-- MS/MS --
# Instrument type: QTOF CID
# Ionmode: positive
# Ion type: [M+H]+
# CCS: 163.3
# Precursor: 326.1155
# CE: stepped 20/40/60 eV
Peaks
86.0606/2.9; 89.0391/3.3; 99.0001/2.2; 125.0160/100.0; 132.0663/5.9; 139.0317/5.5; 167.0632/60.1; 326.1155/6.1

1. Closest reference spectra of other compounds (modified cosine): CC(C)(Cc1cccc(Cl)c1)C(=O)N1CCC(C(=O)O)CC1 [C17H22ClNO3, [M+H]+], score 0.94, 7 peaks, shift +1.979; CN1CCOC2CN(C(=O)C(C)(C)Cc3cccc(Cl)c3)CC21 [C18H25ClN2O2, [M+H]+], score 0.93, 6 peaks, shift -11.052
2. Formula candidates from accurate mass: C9H19F4N3O3S (-0.3 ppm), C16H20ClNO4 (+0.4 ppm), C12H18F3N3O2S (+3.2 ppm), C10H15N9O2S (+3.9 ppm), C15H17F2N3OS (+6.7 ppm); 55 CHNOPSFCl formulas within 10 ppm
3. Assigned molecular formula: C16H20ClNO4
4. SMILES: CC(C)(Cc1cccc(Cl)c1)C(=O)N1CCOC(C(=O)O)C1
